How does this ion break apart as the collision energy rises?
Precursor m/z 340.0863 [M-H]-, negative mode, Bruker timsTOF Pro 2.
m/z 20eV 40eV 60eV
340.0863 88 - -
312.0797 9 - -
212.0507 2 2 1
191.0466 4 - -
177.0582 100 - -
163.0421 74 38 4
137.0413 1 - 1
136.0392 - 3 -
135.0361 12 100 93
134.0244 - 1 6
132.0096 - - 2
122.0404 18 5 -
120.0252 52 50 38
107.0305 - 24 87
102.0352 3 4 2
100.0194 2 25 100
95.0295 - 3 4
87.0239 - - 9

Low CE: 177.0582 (C8H6FN4-) most intense. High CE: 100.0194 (C7H2N-) most intense.
Annotated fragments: 177.0582 C8H6FN4-; 163.0421 C7H4FN4-; 100.0194 C7H2N-. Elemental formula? C16H12FN5O3. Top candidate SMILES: O=C(Cn1nnc(-c2ccc(F)cc2)n1)Nc1ccc2c(c1)OCO2.
